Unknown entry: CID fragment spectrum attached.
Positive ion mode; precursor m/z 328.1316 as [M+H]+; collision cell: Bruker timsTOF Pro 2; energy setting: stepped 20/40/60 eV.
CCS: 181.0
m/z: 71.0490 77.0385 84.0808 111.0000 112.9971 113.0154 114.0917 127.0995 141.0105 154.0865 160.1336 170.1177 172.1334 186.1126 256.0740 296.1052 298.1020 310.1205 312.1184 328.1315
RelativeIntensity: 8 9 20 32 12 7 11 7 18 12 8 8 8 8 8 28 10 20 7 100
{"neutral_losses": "H2O (water) to 310.1205, CH4O (methanol) to 296.1052", "formula": "C16H22ClNO4", "smiles": "COCC1CN(C(=O)COc2cccc(Cl)c2)CC(C)(C)O1"}
